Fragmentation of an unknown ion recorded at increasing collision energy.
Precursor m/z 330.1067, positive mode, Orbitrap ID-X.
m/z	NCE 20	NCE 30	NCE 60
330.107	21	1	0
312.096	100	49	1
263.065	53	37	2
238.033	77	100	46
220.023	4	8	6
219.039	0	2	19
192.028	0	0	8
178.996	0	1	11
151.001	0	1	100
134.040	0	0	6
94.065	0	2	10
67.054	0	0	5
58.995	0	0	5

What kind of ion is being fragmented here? [M+H]+. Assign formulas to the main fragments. 312.096 C17H15FN3S+; 263.065 C13H12FN2OS+; 219.039 C11H8FN2S+; 94.065 C6H8N+. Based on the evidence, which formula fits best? C17H16FN3OS. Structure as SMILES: s1c(C)nc(C(=O)NCCn2cccc2)c1-c1ccc(F)cc1.
